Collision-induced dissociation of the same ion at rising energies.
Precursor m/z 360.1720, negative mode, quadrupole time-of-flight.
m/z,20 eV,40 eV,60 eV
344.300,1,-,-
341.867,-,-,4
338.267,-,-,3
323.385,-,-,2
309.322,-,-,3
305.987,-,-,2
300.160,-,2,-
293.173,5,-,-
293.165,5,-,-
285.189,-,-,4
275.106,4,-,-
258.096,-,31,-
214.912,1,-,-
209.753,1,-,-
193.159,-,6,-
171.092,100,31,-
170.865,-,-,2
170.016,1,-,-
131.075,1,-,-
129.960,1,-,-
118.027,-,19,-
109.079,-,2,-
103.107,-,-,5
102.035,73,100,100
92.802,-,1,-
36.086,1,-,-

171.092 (C11H11N2-) dominates at low energy and 102.035 (C7H4N-) at high energy.
1. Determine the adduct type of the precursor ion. [M-H]-
2. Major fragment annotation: 171.092 C11H11N2-; 102.035 C7H4N-
3. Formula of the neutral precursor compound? C22H23N3O2
4. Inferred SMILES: C=CCN(Cc1cccc(C#N)c1)C(=O)NC1CC(C)Oc2ccccc21
